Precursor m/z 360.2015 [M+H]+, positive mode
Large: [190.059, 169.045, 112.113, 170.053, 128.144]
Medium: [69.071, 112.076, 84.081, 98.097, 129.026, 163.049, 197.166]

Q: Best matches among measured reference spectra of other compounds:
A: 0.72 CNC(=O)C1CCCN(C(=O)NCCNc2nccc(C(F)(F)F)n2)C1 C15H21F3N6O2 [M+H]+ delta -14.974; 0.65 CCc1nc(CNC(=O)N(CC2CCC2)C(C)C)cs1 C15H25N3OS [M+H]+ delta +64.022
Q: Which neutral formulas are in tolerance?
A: C16H24F3N5O (+2.6 ppm), C19H23F2N5 (+5.8 ppm), C15H28F3NO5 (+6.3 ppm), C18H27F2NO4 (+9.5 ppm); 40 CHNOPSFCl formulas within 10 ppm
Q: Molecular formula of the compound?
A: C16H24F3N5O
Q: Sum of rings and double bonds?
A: 6
Q: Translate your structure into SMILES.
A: CC1(C)CCCN(C(=O)NCCNc2nccc(C(F)(F)F)n2)CC1
Q: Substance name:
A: 4,4-dimethyl-N-(2-{[4-(trifluoromethyl)pyrimidin-2-yl]amino}ethyl)azepane-1-carboxamide
Q: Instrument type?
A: Bruker timsTOF Pro 2
Q: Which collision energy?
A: 60 eV
Q: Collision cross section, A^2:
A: 187.6
